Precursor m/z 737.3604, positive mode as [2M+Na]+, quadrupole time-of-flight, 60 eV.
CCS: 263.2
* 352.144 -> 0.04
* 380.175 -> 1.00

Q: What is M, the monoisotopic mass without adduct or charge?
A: 357.1853
Q: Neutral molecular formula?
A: C20H24FN3O2
